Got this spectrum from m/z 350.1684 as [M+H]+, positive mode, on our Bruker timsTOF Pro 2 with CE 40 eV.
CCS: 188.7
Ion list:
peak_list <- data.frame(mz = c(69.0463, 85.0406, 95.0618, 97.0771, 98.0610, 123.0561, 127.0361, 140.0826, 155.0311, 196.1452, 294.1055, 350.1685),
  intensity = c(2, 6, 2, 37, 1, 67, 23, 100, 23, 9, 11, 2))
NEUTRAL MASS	349.1602
FORMULA	C18H21F2N3O2
SMILES	CCc1c(C(=O)NC2COc3cc(F)cc(F)c32)cnn1CC(C)C
